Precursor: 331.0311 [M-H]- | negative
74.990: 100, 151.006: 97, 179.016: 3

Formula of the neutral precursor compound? C16H13ClN2O2S
What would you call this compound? 1-benzoyl-3-(4-chlorophenyl)-4-hydroxy-2-imidazolidinethione
Structure, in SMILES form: c1ccccc1C(=O)N1CC(O)N(c2ccc(Cl)cc2)C1=S
Instrument: Orbitrap ID-X
Collision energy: 15% (normalized)
